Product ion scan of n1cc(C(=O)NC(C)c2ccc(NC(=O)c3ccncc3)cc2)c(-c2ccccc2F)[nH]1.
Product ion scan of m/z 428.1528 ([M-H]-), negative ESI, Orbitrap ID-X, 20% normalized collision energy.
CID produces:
184.052 40 C10H6N3O-
204.058 9 C10H7FN3O-
223.088 100 C14H11N2O-
428.153 43 C24H19FN5O2-
